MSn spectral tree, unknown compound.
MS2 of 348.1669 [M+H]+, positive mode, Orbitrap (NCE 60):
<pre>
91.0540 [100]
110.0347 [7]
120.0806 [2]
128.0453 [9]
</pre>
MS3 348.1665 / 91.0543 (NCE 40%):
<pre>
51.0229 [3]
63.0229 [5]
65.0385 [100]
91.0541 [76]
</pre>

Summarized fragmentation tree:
C16H22N5O4+, minus C9H15N5O4 gives C7H7+
- Formula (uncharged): C16H21N5O4
- Top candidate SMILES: C1(O)C(O)C(CNCc2ccccc2)OC1n1cnc(C(N)=O)c1N
